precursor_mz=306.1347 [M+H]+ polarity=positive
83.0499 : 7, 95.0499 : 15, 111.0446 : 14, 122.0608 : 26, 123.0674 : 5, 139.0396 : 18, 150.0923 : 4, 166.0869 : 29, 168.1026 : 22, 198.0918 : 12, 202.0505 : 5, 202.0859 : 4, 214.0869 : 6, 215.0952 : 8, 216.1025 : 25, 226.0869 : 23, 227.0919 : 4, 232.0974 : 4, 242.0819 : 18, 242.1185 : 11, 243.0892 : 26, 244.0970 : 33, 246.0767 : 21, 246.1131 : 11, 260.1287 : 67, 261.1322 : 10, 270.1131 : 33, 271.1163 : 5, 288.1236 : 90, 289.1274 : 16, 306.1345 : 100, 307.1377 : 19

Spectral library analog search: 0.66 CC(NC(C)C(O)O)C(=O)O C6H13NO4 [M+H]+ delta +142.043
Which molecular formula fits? C16H19NO5
From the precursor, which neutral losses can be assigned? H2O (water) to 288.1236; H4O2 (two waters) to 270.1131; CH2O2 (formic acid (or H2O + CO)) to 260.1287
Anyone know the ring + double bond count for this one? 8
Report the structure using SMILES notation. Cc1cc(NC(=O)C23CC(C(=O)O)(C2)C3)ccc1OCCO
What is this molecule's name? 3-{[4-(2-hydroxyethoxy)-3-methylphenyl]carbamoyl}bicyclo[1.1.1]pentane-1-carboxylic acid
Which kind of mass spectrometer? Bruker timsTOF Pro 2
Energy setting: 20 eV
